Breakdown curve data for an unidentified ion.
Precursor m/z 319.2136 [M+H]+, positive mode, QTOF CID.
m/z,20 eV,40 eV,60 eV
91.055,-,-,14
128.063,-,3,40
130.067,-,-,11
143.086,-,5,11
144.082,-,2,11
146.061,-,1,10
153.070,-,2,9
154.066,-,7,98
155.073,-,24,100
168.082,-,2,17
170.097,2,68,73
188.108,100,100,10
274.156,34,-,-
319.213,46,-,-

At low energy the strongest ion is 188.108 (C12H14NO+), but at high energy 155.073 (C11H9N+) outgrows it.
Q: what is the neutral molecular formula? C17H26N4O2
Enter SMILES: C(=O)(NCCNC(=O)c1cc(C)ccc1N1CCCC1)N(C)C
State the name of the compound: N-{2-[(dimethylcarbamoyl)amino]ethyl}-5-methyl-2-(pyrrolidin-1-yl)benzamide
